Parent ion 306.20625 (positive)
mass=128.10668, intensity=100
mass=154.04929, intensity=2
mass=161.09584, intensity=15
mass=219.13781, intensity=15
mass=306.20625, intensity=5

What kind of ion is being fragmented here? [M+H]+
From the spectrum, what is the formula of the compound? C18H27NO3
Resolved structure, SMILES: CC(CN1CCOCC1)OC(=O)c1ccc(C(C)(C)C)cc1
Identity: 1-(morpholin-4-yl)propan-2-yl 4-tert-butylbenzoate
Instrument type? Orbitrap ID-X
CE: NCE 30
